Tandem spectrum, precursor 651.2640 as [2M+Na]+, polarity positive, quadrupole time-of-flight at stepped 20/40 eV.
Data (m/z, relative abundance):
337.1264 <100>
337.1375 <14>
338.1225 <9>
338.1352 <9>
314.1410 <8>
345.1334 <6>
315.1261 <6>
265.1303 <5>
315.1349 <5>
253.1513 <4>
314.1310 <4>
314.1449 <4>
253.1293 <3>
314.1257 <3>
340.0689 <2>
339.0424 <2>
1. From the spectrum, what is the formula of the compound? C16H18N4O3
2. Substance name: 1-[4-(3-cyclopropylbutanamido)phenyl]-1H-1,2,3-triazole-4-carboxylic acid
3. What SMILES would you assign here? CC(CC(=O)Nc1ccc(-n2cc(C(=O)O)nn2)cc1)C1CC1
